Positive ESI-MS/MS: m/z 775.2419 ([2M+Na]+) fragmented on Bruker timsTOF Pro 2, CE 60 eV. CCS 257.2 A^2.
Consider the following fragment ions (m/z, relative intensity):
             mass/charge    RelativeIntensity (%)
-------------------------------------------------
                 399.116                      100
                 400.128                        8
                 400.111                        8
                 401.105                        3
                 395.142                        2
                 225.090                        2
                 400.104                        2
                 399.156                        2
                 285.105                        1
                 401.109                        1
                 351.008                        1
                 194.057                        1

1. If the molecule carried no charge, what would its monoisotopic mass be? 376.1257
2. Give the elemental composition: C19H21FN2O3S
3. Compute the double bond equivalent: 10
4. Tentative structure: O=C(NCc1ccc(F)cc1)c1cccc(S(=O)(=O)N2CCCCC2)c1
